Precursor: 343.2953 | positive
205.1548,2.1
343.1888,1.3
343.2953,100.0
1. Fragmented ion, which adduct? [M+H]+
2. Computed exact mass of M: 342.2882
3. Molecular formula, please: C19H38N2O3
4. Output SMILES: CC(C)(C)C1CCC(OCC(O)CN2CCN(CCO)CC2)CC1
5. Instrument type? Orbitrap ID-X
6. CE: NCE 20
